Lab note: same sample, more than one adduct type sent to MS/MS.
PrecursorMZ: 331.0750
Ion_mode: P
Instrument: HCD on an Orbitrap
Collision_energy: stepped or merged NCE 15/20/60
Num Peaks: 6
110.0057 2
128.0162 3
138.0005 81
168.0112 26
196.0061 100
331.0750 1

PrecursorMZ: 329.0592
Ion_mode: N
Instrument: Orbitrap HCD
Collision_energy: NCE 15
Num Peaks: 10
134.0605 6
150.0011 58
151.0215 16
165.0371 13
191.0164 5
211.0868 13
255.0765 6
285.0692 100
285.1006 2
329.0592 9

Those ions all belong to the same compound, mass 330.0677 from 331.0750 as [M+H]+; 330.0665 from 329.0592 as [M-H]-.
FORMULA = C16H14N2O4S
FRAGMENTS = from the [M+H]+ precursor, 196.0061 C8H6NO3S+, 168.0112 C7H6NO2S+, 138.0005 C6H4NOS+
SMILES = CC(=O)c1ccc(NC(=O)CSc2ncccc2C(=O)O)cc1
